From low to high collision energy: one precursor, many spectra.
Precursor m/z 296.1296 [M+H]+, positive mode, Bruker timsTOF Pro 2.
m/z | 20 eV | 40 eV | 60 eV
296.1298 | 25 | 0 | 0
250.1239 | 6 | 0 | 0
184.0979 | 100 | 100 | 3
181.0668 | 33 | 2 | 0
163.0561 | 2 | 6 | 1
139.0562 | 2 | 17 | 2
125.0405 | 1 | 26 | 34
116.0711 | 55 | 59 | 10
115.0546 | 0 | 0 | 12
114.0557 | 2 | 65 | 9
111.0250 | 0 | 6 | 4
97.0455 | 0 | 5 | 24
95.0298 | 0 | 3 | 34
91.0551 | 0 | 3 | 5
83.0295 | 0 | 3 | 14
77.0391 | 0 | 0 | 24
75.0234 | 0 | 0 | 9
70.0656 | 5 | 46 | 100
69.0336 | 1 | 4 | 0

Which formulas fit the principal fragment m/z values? 181.0668 C10H10FO2+; 139.0562 C8H8FO+; 125.0405 C7H6FO+; 116.0711 C5H10NO2+; 115.0546 C9H7+; 114.0557 C5H8NO2+; 97.0455 C6H6F+; 95.0298 C6H4F+. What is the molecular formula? C15H18FNO4. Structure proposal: O=C(O)C1CCCN1C(=O)CCCOc1ccccc1F.
